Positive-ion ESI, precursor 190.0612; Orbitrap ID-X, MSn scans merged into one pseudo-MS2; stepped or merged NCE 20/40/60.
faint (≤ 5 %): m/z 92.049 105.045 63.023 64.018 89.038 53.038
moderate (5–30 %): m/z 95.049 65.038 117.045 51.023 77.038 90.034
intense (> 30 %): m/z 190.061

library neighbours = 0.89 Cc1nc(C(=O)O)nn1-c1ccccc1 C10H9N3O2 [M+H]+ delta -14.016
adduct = [M+H]+
candidate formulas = C9H7N3O2 (+0.5 ppm), C6H11ClF3N (+3.8 ppm), C4H10F3N3S (-4.4 ppm)
formula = C9H7N3O2
precursor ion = C9H8N3O2+
fragments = 77.038 C6H5+
diagnostic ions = 77.038 = phenyl
smiles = O=C(O)c1ncn(-c2ccccc2)n1
